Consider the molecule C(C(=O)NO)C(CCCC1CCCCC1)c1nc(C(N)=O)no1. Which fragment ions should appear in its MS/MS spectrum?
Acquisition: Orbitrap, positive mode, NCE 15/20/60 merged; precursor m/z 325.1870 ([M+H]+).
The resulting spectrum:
{"peak_mz": [44.013, 55.054, 67.054, 69.070, 79.054, 81.070, 91.054, 95.085, 147.117, 161.132, 179.143, 189.127, 221.165, 231.150, 249.160], "intensity": [21, 13, 31, 11, 21, 68, 13, 40, 36, 16, 17, 13, 10, 18, 100]}
